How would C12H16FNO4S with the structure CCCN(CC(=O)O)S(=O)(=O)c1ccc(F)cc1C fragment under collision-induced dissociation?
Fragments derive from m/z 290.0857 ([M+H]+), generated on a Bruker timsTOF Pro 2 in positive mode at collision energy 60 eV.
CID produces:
83.0299 67
89.0394 5
109.0455 100 C7H6F+
